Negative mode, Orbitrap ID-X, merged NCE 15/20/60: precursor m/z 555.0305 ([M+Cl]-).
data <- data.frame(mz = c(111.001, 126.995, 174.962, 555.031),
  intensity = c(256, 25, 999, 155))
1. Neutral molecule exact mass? 520.0595
2. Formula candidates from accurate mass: C21H13ClF4N8S (+0.5 ppm), C24H15ClFN6O3P (-0.9 ppm), C22H24Cl2F2N2O2S2 (-2.6 ppm), C20H17ClF4N4O4S (+3.0 ppm), C20H17N4O11P (-3.9 ppm); 336 CHNOPSFCl formulas within 5 ppm
3. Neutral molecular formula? C20H17ClF4N4O4S
4. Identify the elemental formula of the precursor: C20H17Cl2F4N4O4S-
5. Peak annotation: 174.962 C6H4ClO2S-; 111.001 C6H4Cl-
6. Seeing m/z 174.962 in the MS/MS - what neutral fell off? C14H13ClF4N4O2
7. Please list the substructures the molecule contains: amide, sulfonamide, benzene ring, trifluoromethyl, aryl fluoride, aryl chloride
8. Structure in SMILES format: NC(=O)C(CCC(F)(F)F)N(Cc1ccc(-c2ncon2)cc1F)S(=O)(=O)c1ccc(Cl)cc1
9. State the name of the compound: Avagacestat
